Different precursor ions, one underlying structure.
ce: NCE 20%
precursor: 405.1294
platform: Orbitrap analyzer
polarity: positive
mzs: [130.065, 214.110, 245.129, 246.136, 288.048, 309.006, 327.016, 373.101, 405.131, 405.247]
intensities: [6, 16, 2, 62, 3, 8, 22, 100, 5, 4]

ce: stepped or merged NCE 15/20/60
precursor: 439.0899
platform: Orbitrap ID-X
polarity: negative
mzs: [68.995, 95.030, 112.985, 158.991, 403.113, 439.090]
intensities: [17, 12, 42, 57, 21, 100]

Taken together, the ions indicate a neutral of 404.1221 from 405.1294 as [M+H]+, 404.1205 from 439.0899 as [M+Cl]-.
{"formula": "C20H21FN2O4S", "fragments": "from the [M+H]+ precursor, 246.136 C14H18N2O2+; 130.065 C9H8N+", "smiles": "COCCCNC(=O)Cn1cc(S(=O)(=O)c2ccc(F)cc2)c2ccccc21"}
